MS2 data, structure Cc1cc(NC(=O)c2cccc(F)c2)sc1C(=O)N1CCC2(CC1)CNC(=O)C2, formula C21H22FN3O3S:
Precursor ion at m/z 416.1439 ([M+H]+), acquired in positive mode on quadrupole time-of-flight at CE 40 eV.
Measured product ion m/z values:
# mass/charge,rel. int.,annotation
82.0656,24,C5H8N+
95.0296,64,C6H4F+
95.0858,34,C7H11+
96.0810,60,C6H10N+
110.0604,39,C6H8NO+
110.0966,24,C7H12N+
113.0715,103,
123.0247,857,C7H4FO+
124.0398,62,
124.0761,30,C7H10NO+
138.0921,54,
139.0871,181,C7H11N2O+
141.0010,28,
152.0710,28,C8H10NO2+
155.1177,24,C8H15N2O+
181.0979,407,
262.0345,999,C13H9FNO2S+
416.1445,23,C21H23FN3O3S+
